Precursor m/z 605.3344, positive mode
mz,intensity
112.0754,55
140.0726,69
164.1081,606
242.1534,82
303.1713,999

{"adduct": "[2M+H]+", "formula": "C17H22N2O3", "precursor_ion": "C34H45N4O6+", "fragments": "303.1713 C17H23N2O3+, 164.1081 C10H14NO+, 112.0754 C6H10NO+", "smiles": "O=C1CC(C(=O)NC2(c3cccc(OC)c3)CC2)CCN1C", "instrument": "Bruker timsTOF Pro 2", "collision_energy": "stepped 20/40/60 eV", "ccs": "230.9"}
